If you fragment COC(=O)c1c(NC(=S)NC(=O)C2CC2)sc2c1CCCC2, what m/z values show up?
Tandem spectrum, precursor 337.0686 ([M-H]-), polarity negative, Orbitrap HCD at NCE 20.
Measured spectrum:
strong (>30%): 84.045 [C4H6NO-] 178.032 [C9H8NOS-] 210.058 [C10H12NO2S-]
medium (5-30%): 337.066 [C15H17N2O3S2-]
weak (<5%): 57.975 [CNS-] 235.054
